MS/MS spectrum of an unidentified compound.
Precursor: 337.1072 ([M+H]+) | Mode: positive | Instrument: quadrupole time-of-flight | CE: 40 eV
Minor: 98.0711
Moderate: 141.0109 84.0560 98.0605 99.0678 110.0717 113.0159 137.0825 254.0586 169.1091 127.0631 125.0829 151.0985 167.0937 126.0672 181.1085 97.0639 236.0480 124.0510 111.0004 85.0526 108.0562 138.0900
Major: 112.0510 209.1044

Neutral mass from [M+H]+: 337.1072 - 1.0073 = 336.0999 Da.
Accurate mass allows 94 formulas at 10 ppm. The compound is C15H17ClN4O3 (+3.0 ppm, 9 rings plus double bonds).
Annotated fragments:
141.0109 C7H6ClO+, loss of C8H12N4O2
112.0510 C4H6N3O+, loss of C11H12ClNO2
110.0717 C5H8N3+, loss of C10H10ClNO3
98.0605 C5H8NO+, loss of C10H10ClN3O2
84.0560 C3H6N3+, loss of C12H12ClNO3
The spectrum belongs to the C15H17ClN4O3 compound Cn1cnnc1C1CN(C(=O)COc2ccccc2Cl)CCO1.
